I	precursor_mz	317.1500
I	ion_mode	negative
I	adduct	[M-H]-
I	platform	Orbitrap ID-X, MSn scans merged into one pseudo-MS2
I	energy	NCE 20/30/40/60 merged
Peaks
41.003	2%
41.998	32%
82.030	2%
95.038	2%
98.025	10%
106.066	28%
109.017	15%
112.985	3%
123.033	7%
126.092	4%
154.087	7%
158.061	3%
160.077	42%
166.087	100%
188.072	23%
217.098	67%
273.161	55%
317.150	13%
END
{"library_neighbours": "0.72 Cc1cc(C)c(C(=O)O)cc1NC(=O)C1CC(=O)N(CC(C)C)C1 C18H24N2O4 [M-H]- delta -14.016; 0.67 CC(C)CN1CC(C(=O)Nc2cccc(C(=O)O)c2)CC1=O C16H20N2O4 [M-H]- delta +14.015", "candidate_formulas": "C12H22F4N2O3 (+2.0 ppm), C17H22N2O4 (-2.1 ppm), C17H25ClF2O (+3.4 ppm), C16H25F2O2P (+3.9 ppm); 17 CHNOPSFCl formulas within 5 ppm", "formula": "C17H22N2O4", "diagnostic_ions": "41.998 = cyanate", "smiles": "Cc1ccc(NC(=O)C2CC(=O)N(CC(C)C)C2)cc1C(=O)O"}
